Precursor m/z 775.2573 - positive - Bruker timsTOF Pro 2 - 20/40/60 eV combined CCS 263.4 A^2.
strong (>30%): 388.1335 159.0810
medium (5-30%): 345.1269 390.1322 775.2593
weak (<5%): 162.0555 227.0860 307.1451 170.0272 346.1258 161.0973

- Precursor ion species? [2M+H]+
- What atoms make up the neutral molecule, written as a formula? C19H21N3O4S
- Annotate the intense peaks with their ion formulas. 345.1269 C18H21N2O3S+; 162.0555 C9H8NO2+; 159.0810 C11H11O+
- What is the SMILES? Cc1ccc2c(c1)OC1(C)CC2NC(=O)N1Cc1ccc(S(N)(=O)=O)cc1
